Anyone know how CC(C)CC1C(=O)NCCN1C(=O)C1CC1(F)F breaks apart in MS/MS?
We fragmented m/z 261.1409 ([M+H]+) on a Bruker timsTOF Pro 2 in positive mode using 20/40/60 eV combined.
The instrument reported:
x=77.0206 y=6
x=86.0971 y=6
x=98.0608 y=18
x=100.0562 y=3
x=105.0155 y=28
x=148.0577 y=100
x=216.1201 y=3
x=233.1470 y=80
x=261.1413 y=6
Ion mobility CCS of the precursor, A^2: 157.5
